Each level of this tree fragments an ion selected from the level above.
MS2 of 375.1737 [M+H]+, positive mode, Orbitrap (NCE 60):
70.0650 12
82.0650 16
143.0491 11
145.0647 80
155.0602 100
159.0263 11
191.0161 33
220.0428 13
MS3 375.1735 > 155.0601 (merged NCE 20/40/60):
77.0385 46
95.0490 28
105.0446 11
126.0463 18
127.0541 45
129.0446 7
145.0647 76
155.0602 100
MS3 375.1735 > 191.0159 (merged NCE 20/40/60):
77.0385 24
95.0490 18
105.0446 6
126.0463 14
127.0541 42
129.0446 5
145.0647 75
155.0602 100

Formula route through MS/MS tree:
C20H27N2O3S+ -(C10H20N2O)-> C10H7O2S+
MolecularFormula: C20H26N2O3S
Molecular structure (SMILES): COC1CCN(C2CCN(S(=O)(=O)c3cccc4ccccc34)CC2)C1
